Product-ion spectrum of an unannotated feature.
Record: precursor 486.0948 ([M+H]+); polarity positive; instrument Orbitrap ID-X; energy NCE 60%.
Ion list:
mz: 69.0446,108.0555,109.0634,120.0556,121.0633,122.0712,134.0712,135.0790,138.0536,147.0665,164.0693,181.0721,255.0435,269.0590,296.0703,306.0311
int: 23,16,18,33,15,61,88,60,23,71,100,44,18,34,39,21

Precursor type [M+H]+; M(neutral) = 486.0948 - 1.0073 = 485.0875 Da.
Accurate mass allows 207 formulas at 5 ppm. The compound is C20H17Cl2N9O2 (-1.4 ppm, 16 rings plus double bonds).
Main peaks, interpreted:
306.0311 C13H10Cl2N5+, loss of C7H8N4O2
269.0590 C14H10ClN4+, loss of C6H8ClN5O2
181.0721 C7H9N4O2+, loss of C13H9Cl2N5
147.0665 C7H7N4+, loss of C13H11Cl2N5O2
135.0790 C7H9N3+, loss of C13H9Cl2N6O2
134.0712 C7H8N3+, loss of C13H10Cl2N6O2
122.0712 C6H8N3+, loss of C14H10Cl2N6O2
120.0556 C6H6N3+, loss of C14H12Cl2N6O2
69.0446 C3H5N2+, loss of C17H13Cl2N7O2
Proposed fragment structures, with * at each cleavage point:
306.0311 *Nc1ncc(-n2ccnc2)c(-c2ccc(Cl)cc2Cl)n1
181.0721 *CCNc1ccc([N+](=O)[O-])c(N)n1
135.0790 *CCNc1ccc(*)c(N)n1
134.0712 *CCNc1ccc(*)c(N)n1
Answer: C20H17Cl2N9O2, Nc1nc(NCCNc2ncc(-n3ccnc3)c(-c3ccc(Cl)cc3Cl)n2)ccc1[N+](=O)[O-]
What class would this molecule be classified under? Organoheterocyclic compounds > Diazines > Pyrimidines and pyrimidine derivatives
